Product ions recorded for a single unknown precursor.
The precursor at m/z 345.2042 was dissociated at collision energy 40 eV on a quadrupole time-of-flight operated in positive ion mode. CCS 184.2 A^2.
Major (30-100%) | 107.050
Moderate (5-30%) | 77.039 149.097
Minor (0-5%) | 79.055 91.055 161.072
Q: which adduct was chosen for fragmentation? [M+H]+. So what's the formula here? C17H24N6O2. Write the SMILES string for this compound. CC(C)Oc1cccc(CN2CCN(C(=O)Cn3cnnn3)CC2)c1. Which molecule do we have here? 1-(4-{[3-(propan-2-yloxy)phenyl]methyl}piperazin-1-yl)-2-(1H-1,2,3,4-tetrazol-1-yl)ethan-1-one.
